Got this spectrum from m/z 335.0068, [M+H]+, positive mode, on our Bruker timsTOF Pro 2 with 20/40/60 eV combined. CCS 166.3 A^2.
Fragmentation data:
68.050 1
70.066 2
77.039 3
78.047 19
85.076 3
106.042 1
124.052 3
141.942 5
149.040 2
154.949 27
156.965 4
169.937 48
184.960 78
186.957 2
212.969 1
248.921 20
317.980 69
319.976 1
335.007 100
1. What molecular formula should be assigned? C11H15BrN2O3S
2. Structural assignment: O=S(=O)(c1cc(OC)ccc1Br)N1CCC(N)C1
